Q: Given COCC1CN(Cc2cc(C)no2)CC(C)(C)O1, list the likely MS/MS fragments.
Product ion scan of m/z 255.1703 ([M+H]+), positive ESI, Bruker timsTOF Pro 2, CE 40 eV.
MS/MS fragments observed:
m/z	rel. int.	Ion
68.0500	16	C4H6N+
82.0651	2	C5H8N+
84.0809	100	C5H10N+
96.0447	96	C5H6NO+
98.0969	14	C6H12N+
125.0712	14	C6H9N2O+
159.1252	2	C8H17NO2+
167.1178	2	C9H15N2O+
172.1331	3	C9H18NO2+
CCS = 160.4
